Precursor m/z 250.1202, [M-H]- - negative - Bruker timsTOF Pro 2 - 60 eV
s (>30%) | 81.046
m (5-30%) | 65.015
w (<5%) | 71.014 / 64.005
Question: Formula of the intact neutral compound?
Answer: C12H17N3O3
Question: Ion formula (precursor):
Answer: C12H16N3O3-
Question: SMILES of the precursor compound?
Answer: [nH]1nc(C(=O)N(CCC(=O)O)CC2CC2)cc1C
